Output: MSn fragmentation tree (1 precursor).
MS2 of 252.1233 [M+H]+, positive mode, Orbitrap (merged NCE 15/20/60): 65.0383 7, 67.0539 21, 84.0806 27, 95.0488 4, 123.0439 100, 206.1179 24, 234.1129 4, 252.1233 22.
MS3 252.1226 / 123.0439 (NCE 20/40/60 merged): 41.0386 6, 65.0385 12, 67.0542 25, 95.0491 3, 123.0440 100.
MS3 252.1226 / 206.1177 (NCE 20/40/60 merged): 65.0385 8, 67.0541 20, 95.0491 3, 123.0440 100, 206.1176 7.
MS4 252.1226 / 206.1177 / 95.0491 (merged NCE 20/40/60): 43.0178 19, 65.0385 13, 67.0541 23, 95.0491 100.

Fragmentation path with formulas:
C13H18NO4+, minus C6H11NO2 gives C7H7O2+
C13H18NO4+, minus CH2O2 gives C12H16NO2+, minus C6H9NO gives C6H7O+
So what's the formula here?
C13H17NO4
Which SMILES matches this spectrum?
C(=O)(O)C1CCCCN1C(=O)c1oc(C)cc1C
